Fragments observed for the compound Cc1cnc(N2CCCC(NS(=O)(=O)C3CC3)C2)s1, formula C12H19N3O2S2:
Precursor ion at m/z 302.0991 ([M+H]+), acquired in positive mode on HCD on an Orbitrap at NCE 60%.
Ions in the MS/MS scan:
+++ (above 30% of base peak) at m/z 153.0480,181.0793,127.0324.
++ (5-30%) at m/z 62.0185,113.0293.
+ (below 5%) at m/z 73.0106,167.0637,100.0215,126.0372,46.9951,154.0557,139.0325,134.9562,115.0324,61.0107.
